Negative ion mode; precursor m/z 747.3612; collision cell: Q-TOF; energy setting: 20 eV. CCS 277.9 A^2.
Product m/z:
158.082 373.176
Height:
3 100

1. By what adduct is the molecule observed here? [2M-H]-
2. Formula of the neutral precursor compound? C20H26N2O5
3. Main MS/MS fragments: 373.176 C20H25N2O5-
4. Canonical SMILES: C1(=O)C(C(=O)N(CC(=O)O)C2CCOCC2)CCN1c1ccc(C)c(C)c1
